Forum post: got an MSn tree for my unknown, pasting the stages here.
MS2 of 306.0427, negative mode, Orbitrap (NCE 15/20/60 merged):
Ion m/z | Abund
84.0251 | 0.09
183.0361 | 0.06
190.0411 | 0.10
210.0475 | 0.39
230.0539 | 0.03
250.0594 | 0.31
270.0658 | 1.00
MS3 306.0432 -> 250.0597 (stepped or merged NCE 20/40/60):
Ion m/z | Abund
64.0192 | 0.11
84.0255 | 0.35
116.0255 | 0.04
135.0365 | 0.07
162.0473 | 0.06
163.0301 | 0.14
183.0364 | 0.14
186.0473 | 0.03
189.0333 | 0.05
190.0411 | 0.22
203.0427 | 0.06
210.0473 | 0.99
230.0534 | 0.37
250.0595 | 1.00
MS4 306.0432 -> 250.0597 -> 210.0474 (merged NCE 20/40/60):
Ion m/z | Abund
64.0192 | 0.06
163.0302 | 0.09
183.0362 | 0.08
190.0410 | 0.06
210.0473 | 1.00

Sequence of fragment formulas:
C12H9ClF4N3- -(ClFH2)-> C12H7F3N3- -(F2H2)-> C12H5FN3-
- Which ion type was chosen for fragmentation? [M+Cl]-
- Formula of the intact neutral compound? C12H9F4N3
- Proposed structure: Fc1ccc2ncnc(NC3CC3C(F)(F)F)c2c1
